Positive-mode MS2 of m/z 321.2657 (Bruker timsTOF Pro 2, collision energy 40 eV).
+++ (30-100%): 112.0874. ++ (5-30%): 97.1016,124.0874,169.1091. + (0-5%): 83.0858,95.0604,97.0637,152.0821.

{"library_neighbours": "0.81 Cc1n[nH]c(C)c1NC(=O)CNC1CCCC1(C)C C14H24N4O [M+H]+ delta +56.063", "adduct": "[M+H]+", "candidate_formulas": "C18H32N4O (+2.5 ppm), C16H37N2O2P (-2.6 ppm), C17H36O5 (+6.7 ppm); 7 CHNOPSFCl formulas within 10 ppm", "formula": "C18H32N4O", "fragments": "169.1091 C7H13N4O+, 124.0874 C6H10N3+, 112.0874 C5H10N3+, 97.1016 C7H13+", "rdbe": "5", "smiles": "Cc1cc(NC(=O)CNC(C)(C)CC2CCCCCC2)n(C)n1"}
